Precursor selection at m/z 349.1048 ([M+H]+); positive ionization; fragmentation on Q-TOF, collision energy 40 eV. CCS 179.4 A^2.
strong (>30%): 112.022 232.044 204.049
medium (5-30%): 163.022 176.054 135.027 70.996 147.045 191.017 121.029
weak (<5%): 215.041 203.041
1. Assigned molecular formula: C17H20N2O2S2
2. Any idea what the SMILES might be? Cc1nc(COc2cccc(C(=O)N3CCSC(C)C3)c2)cs1
3. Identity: 2-methyl-4-{3-[(2-methyl-1,3-thiazol-4-yl)methoxy]benzoyl}thiomorpholine
